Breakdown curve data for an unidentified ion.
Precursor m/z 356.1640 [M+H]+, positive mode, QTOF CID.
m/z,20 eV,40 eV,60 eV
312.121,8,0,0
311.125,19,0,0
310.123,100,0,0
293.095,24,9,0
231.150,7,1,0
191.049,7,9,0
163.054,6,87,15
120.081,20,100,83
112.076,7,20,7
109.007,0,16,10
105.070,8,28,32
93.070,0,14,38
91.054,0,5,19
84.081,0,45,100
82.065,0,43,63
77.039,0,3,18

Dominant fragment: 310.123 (C14H20N3O3S+) at low energy, 84.081 (C5H10N+) at high energy.
- Identify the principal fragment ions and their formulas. 310.123 C14H20N3O3S+, 293.095 C14H17N2O3S+, 120.081 C8H10N+, 112.076 C6H10NO+, 109.007 CH5N2O2S+, 105.070 C8H9+, 93.070 C7H9+, 91.054 C7H7+
- Write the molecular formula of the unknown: C16H25N3O4S
- Resolved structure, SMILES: CCOCc1ccccc1CNC(=O)C1CCN(S(N)(=O)=O)CC1
- Name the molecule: N-{[2-(ethoxymethyl)phenyl]methyl}-1-sulfamoylpiperidine-4-carboxamide
